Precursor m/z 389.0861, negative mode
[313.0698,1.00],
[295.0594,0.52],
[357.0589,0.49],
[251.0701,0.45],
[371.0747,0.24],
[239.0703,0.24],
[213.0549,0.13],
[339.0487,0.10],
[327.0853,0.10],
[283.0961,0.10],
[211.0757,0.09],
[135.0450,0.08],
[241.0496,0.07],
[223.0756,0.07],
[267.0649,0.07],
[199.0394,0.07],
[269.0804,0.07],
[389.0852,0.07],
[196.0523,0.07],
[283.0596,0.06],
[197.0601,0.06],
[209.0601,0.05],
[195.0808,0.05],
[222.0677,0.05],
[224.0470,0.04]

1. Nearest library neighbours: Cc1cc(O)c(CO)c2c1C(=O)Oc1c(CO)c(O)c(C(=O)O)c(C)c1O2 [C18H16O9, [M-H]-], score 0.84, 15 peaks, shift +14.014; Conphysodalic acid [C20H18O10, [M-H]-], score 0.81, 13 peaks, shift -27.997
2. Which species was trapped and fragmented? [M-H]-
3. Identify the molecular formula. C19H18O9
4. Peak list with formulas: 371.0747 C19H15O8-, 357.0589 C18H13O8-, 339.0487 C18H11O7-, 327.0853 C18H15O6-, 313.0698 C17H13O6-, 295.0594 C17H11O5-, 283.0961 C17H15O4-, 135.0450 C8H7O2-
5. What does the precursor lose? H2O (water) to 371.0747, CH4O (methanol) to 357.0589
6. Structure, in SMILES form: COCc1c(O)c(C(=O)O)c(C)c2c1OC(=O)c1c(C)cc(O)c(CO)c1O2
7. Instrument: Orbitrap ID-X, MSn scans merged into one pseudo-MS2
8. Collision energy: stepped or merged NCE 20/30/40/60
